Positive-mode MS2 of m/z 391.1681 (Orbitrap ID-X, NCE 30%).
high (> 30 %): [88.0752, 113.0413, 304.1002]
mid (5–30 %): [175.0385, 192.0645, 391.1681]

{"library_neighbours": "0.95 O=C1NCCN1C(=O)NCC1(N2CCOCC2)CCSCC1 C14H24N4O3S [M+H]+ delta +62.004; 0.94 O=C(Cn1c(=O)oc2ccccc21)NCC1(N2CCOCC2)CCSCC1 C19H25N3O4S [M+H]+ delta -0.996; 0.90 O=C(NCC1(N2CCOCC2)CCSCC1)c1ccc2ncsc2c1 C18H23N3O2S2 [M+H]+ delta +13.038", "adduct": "[M+H]+", "formula": "C20H26N2O4S", "fragments": "304.1002 C16H18NO3S+; 192.0645 C10H10NO3+; 175.0385 C10H7O3+; 113.0413 C6H9S+; 88.0752 C4H10NO+", "smiles": "COc1cccc2cc(C(=O)NCC3(N4CCOCC4)CCSCC3)oc12"}
